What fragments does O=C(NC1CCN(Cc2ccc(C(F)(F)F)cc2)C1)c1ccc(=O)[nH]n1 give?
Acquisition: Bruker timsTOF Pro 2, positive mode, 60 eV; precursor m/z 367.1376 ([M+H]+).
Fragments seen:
159.042 (100, C8H6F3+), 109.045 (41, C7H6F+), 139.036 (5, C8H5F2+), 119.030 (4, C8H4F+)
Collision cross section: 188.8
